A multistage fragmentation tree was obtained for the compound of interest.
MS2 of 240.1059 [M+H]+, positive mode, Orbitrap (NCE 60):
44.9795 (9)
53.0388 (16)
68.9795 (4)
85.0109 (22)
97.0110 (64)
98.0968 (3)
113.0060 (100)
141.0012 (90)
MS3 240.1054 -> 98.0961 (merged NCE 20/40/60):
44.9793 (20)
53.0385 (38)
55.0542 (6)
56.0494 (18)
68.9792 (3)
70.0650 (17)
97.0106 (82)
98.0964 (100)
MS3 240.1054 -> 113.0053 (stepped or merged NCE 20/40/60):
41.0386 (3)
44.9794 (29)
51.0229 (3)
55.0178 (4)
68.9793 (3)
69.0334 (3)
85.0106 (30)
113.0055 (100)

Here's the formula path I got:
C12H18NO2S+ -(C6H6O2S)-> C6H12N+
C12H18NO2S+ -(C7H13NO)-> C5H5OS+
Q: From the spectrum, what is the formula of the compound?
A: C12H17NO2S
Q: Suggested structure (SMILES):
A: CC1CCCN(Cc2ccc(C(=O)O)s2)C1
